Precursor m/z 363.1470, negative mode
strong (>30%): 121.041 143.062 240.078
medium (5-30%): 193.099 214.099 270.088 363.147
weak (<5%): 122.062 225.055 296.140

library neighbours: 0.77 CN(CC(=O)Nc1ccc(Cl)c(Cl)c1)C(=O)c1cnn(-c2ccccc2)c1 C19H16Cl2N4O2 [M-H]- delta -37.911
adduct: [M-H]-
formula: C20H20N4O3
smiles: COc1cccc(NC(=O)CN(C)C(=O)c2cnn(-c3ccccc3)c2)c1
name: N-(3-methoxyphenyl)-2-[N-methyl-1-(1-phenyl-1H-pyrazol-4-yl)formamido]acetamide
instrument: Bruker timsTOF Pro 2
collision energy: 20 eV
ccs: 188.9
